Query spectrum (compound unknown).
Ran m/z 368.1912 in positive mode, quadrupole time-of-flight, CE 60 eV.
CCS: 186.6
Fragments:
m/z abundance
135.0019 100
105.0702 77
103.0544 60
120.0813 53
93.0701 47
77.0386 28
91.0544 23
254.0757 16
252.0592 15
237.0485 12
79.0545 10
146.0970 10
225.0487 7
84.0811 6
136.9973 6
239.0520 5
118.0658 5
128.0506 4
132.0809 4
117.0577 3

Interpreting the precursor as [M+H]+ gives M = 368.1912 - 1.0073, i.e. 367.1839 Da.
10 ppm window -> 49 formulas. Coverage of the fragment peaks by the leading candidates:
C20H25N5S +2.3 ppm, 99%
C19H27ClFN3O +3.4 ppm, 98%
C18H27FN3O2P +3.9 ppm, 98%
C16H25N5O5 -4.5 ppm, 97%
C17H23F2N5O2 +5.3 ppm, 98%
Fragment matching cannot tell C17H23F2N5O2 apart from C20H25N5S; the correct formula is C20H25N5S (+2.3 ppm, RDBE 11).
Given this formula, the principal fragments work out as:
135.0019 C6H3N2S+, loss of C14H23N3
120.0813 C8H10N+, loss of C12H16N4S
105.0702 C8H9+, loss of C12H17N5S
103.0544 C8H7+, loss of C12H19N5S
93.0701 C7H9+, loss of C13H17N5S
91.0544 C7H7+, loss of C13H19N5S; benzyl/tropylium
77.0386 C6H5+, loss of C14H21N5S; phenyl
Pieces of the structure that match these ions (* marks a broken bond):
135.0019 *c1ncnc2sccc12
120.0813 *Cc1ccccc1CN*
105.0702 *Cc1ccccc1C*
103.0544 *Cc1ccccc1C*
Confirmed: C1CN(Cc2ccccc2CNc2ncnc3sccc23)CCN1CC (C20H25N5S).
